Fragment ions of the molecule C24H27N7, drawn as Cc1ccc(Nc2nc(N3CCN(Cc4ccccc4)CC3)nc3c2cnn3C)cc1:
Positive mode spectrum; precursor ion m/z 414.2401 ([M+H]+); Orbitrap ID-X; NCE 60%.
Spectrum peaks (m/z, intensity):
91.0539, 65; 149.0817, 3; 213.1128, 4; 238.1085, 57; 239.1290, 4; 253.1192, 17; 255.1347, 21; 267.1347, 22; 279.1355, 8; 281.1508, 100; 307.1666, 4; 309.1814, 4
